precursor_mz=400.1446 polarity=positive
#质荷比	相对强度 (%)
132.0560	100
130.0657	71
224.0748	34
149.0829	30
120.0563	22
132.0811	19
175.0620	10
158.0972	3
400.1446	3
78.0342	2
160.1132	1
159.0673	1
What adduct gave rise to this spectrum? [M+H]+. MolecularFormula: C19H21N5O3S. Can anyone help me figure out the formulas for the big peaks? 224.0748 C11H14NO2S+, 132.0560 C7H6N3+, 130.0657 C9H8N+. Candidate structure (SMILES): CCS(=O)(=O)N1Cc2ccccc2CC1C(=O)NCc1nnc2ccccn12. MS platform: Bruker timsTOF Pro 2. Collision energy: 40 eV. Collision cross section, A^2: 186.9.
